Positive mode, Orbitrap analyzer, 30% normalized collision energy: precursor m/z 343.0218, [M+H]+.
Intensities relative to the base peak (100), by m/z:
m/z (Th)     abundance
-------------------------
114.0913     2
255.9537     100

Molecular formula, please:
C12H15BrN4OS
Annotated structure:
n1cnc2cc(Br)sc2c1NCCN1CCOCC1
